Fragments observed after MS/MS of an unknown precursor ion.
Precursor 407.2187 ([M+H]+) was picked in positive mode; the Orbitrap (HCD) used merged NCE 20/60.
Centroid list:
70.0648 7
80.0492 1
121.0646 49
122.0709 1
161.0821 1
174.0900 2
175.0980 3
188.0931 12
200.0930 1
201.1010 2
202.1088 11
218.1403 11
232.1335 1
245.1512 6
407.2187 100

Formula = C22H26N6O2
Smiles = COc1ccc(CCC(=O)N2CCN(c3cnn4c(C5CC5)nnc4c3)CC2)cc1
Name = 1-(4-{3-CYCLOPROPYL-[1,2,4]TRIAZOLO[4,3-B]PYRIDAZIN-7-YL}PIPERAZIN-1-YL)-3-(4-METHOXYPHENYL)PROPAN-1-ONE
